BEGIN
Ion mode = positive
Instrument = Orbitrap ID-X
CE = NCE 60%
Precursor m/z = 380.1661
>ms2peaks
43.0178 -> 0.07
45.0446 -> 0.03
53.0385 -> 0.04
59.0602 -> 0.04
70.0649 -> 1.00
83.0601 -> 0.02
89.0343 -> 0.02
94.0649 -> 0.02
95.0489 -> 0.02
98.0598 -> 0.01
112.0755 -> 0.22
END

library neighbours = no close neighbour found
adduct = [M+H]+
neutral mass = 379.1591
formula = C14H25N3O9
class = Organic oxygen compounds > Organooxygen compounds > Carbohydrates and carbohydrate conjugates
smiles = CC1OC(OC2C(O)C(O)C(O)C(O)C2O)C(N)CC1N=C(N)C(=O)O
name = Kasuminl
main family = Streptomycetaceae
